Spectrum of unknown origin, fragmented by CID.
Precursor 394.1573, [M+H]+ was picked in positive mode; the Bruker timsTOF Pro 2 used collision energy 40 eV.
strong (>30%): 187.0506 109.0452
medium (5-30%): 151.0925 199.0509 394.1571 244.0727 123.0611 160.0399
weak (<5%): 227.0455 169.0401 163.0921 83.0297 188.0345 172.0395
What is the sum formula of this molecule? C22H20FN3O3
Annotation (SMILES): CC(C)C(NC(=O)Cn1cnc2c(oc3ccccc32)c1=O)c1ccc(F)cc1
